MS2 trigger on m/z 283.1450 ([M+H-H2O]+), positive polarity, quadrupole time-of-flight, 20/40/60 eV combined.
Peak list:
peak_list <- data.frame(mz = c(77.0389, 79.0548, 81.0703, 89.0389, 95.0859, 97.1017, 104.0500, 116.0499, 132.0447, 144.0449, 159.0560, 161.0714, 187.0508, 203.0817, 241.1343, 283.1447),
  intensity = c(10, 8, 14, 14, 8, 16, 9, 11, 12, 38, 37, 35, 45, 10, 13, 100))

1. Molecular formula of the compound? C17H20N2O3
2. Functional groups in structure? amide; alcohol; benzene ring
3. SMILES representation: O=C(CC1(O)CCCCC1)Nc1cccc(-c2ncco2)c1
